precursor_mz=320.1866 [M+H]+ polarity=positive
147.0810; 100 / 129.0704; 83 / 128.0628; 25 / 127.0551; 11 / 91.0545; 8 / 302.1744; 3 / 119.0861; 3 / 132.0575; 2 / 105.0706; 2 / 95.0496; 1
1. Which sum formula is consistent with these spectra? C18H25NO4
2. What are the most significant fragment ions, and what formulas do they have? 147.0810 C10H11O+; 129.0704 C10H9+; 128.0628 C10H8+; 127.0551 C10H7+; 91.0545 C7H7+
3. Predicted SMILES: CC(C)c1ccccc1C(=O)NCC(C(=O)O)C1CCOCC1
4. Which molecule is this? 2-(oxan-4-yl)-3-{[2-(propan-2-yl)phenyl]formamido}propanoic acid
5. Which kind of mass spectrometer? Bruker timsTOF Pro 2
6. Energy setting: 20/40/60 eV combined
